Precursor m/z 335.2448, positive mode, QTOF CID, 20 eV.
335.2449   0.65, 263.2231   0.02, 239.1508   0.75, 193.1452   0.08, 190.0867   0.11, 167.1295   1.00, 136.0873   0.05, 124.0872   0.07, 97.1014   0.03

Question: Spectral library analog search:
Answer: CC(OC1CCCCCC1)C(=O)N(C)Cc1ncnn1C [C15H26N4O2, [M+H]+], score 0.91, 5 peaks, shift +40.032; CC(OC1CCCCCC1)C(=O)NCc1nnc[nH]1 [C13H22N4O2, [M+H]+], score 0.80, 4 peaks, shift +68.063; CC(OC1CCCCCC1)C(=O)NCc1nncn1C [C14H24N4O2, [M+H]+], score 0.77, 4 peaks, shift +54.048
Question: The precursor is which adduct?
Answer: [M+H]+
Question: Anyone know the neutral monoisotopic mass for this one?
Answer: 334.2369
Question: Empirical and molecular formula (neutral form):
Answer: C18H30N4O2
Question: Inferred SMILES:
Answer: CC(OC1CCCCCC1)C(=O)N(C)Cc1nnc(C2CC2)n1C
